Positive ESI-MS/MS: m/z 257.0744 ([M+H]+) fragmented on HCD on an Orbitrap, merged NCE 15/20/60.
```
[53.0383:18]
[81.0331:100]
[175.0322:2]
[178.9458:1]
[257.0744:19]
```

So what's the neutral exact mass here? 256.0670. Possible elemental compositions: C8H11F3N2O4 (+0.1 ppm), C14H12N2OS (+0.3 ppm), C6H14ClFN6S (-0.8 ppm); 10 CHNOPSFCl formulas within 5 ppm. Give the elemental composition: C14H12N2OS. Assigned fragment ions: 81.0331 C5H5O+, 53.0383 C4H5+. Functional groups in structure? benzene ring; furan; imidazole. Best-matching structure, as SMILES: C(c1ccco1)n1c(-c2ccccc2)c[nH]c1=S.
